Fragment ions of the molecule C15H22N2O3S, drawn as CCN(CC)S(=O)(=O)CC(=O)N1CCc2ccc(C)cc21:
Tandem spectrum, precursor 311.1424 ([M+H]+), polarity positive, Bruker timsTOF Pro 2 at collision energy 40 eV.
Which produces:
mz = np.array([146.097, 131.074, 174.092, 132.081, 159.069, 119.086, 130.066, 134.097, 117.062, 105.071, 74.097])
intensity = np.array([999, 200, 191, 114, 58, 58, 49, 37, 33, 33, 29])
label = ["C10H12N+", "C9H9N+", "C11H12NO+", "C9H10N+", "C10H9NO+", "C9H11+", "C9H8N+", "C9H12N+", "", "C8H9+", "C4H12N+"]
Ion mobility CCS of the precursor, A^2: 172.5
